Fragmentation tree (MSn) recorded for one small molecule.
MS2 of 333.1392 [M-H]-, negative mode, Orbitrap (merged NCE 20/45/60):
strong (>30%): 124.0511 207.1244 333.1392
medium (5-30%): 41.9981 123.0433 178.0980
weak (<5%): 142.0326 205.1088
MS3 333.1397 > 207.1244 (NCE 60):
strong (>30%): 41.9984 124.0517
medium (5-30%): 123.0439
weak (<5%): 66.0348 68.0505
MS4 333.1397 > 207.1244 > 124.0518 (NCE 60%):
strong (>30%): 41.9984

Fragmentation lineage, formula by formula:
C16H21N4O2S- -(C6H6OS)-> C10H15N4O- -(C5H9N)-> C5H6N3O-
formula	C16H22N4O2S
smiles	O=C(N1CCC(n2nc(C3CC3)[nH]c2=O)CC1)C12CSC(C1)C2
